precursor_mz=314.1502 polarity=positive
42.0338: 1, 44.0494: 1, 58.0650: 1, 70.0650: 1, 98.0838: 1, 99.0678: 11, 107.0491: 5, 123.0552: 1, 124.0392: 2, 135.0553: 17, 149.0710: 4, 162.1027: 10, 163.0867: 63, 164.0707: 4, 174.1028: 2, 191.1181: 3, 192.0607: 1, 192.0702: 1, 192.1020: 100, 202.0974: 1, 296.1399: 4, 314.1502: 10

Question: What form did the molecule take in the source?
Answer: [M+H]+
Question: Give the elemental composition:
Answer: C17H19N3O3
Question: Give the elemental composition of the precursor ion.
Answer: C17H20N3O3+
Question: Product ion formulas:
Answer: 296.1399 C17H18N3O2+; 192.1020 C11H14NO2+; 163.0867 C9H11N2O+; 162.1027 C9H12N3+; 149.0710 C8H9N2O+; 135.0553 C7H7N2O+; 107.0491 C7H7O+; 99.0678 C5H9NO+
Question: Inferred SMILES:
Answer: O=C(COc1ccccc1)NCCCNC(=O)c1ccccn1
Question: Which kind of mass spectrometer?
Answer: Orbitrap ID-X
Question: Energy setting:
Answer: NCE 30%
